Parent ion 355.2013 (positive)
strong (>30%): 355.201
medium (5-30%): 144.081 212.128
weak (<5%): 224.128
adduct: [M+H]+
neutral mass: 354.1943
formula: C21H26N2O3
np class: Alkaloids / Tryptophan alkaloids
groups: ester, alcohol, methoxy, tertiary amine, benzene ring, indole, piperidine
smiles: c1cccc2c3c([nH]c12)C1CC2C(CCC(O)C2C(=O)OC)CN1CC3
main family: Apocynaceae
instrument: Orbitrap ID-X
collision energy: NCE 20
